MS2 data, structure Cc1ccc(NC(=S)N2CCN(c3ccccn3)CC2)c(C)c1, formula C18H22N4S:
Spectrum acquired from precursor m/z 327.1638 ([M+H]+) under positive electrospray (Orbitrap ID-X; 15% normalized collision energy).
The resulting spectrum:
over 30% | 164.1182 [C9H14N3+],206.0746 [C10H12N3S+]
5 to 30% | 121.0759 [C7H9N2+],327.1635 [C18H23N4S+]
